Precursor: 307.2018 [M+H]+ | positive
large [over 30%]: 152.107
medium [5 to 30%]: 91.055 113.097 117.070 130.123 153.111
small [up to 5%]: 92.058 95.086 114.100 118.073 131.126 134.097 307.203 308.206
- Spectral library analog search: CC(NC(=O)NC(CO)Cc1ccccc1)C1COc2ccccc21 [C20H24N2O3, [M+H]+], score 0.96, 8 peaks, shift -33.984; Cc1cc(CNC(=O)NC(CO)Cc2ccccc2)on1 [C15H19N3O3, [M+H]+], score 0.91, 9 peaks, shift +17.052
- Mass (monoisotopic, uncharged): 306.1943
- Candidate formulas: C17H26N2O3 (+0.6 ppm), C14H27FN2O4 (-3.1 ppm), C10H23FN8O2 (+5.6 ppm), C15H25F3N2O (+8.6 ppm); 14 CHNOPSFCl formulas within 10 ppm
- Based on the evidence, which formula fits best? C17H26N2O3
- Assigned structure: CC(NC(=O)NC(CO)Cc1ccccc1)C1CCOCC1
- Name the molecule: 3-[(2S)-1-hydroxy-3-phenylpropan-2-yl]-1-[1-(oxan-4-yl)ethyl]urea
- Instrument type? Bruker timsTOF Pro 2
- Collision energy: 20 eV
- Collision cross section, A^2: 172.1
